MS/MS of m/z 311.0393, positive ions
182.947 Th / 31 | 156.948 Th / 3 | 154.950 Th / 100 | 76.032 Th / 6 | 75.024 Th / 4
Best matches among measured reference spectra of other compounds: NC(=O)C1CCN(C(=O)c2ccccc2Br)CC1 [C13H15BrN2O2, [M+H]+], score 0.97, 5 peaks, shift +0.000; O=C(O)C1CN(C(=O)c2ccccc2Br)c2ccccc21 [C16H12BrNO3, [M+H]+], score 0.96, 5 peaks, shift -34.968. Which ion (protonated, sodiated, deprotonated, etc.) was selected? [M+H]+. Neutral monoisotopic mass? 310.0317. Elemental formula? C13H15BrN2O2. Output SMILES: CC1CN(C(=O)c2ccc(Br)cc2)CC1C(N)=O. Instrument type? Bruker timsTOF Pro 2. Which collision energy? 60 eV. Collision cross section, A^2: 161.8.
